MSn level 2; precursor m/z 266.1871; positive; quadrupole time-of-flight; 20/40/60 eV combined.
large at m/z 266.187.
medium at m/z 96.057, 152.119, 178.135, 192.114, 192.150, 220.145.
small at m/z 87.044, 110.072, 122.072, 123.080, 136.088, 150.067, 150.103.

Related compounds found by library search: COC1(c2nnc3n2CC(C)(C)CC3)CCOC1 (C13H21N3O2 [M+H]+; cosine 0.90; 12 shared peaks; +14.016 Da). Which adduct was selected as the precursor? [M+H]+. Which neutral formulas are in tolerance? C14H23N3O2 (+3.0 ppm), C12H28NO3P (-3.2 ppm), C9H24ClN7 (+6.2 ppm), C7H20FN9O (+8.8 ppm), C11H27N3O2S (-9.7 ppm); 8 CHNOPSFCl formulas within 10 ppm. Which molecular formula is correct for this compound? C14H23N3O2. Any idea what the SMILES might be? CCOC1(c2nnc3n2CC(C)(C)CC3)CCOC1.
